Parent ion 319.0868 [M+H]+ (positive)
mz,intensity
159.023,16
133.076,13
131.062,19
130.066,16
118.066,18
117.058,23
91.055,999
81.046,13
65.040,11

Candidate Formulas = C9H17F3N4OS2 (-0.2 ppm), C14H14N4O3S (+2.7 ppm), C11H18ClF3N2OS (+4.6 ppm); 75 CHNOPSFCl formulas within 10 ppm
Formula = C14H14N4O3S
Fragments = 91.055 C7H7+
Groups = sulfone; benzene ring; imidazole
Smiles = CS(=O)(=O)c1nccn1Cc1nc(Cc2ccccc2)no1
Instrument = Bruker timsTOF Pro 2
Collision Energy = 40 eV
Ccs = 168.7
